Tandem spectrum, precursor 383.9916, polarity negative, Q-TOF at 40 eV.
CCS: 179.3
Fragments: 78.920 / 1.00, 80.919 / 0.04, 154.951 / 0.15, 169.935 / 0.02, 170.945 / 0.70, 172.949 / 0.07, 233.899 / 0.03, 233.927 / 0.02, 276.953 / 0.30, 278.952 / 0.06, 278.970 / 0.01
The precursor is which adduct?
[M-H]-
Neutral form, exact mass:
384.9983
Elemental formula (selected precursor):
C15H15BrNO4S-
MS2 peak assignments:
276.953 C9H10BrO3S-, 170.945 C6H4BrO-, 154.951 C6H4Br-, 78.920 Br-
Q: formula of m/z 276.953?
C9H10BrO3S-
Which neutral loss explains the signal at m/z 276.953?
C6H5NO
Which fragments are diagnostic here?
78.920 = bromide
Deduce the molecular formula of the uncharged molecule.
C15H16BrNO4S
Determine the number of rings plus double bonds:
8
Annotated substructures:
phenol, aniline nitrogen, sulfonamide, benzene ring, aryl bromide
Structure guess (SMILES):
CCCOc1cc(S(=O)(=O)Nc2ccccc2O)ccc1Br
What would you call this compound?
4-bromo-N-(2-hydroxyphenyl)-3-propoxybenzene-1-sulfonamide
